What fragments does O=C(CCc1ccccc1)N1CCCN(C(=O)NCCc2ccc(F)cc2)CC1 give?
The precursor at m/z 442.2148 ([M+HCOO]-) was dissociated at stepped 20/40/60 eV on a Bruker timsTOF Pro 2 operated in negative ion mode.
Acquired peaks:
148.076 : 559 = C9H10NO- | 160.076 : 51 = C10H10NO- | 231.150 : 1000 = C14H19N2O- | 396.210 : 894 = C23H27FN3O2- | 442.213 : 73
Collision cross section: 206.8
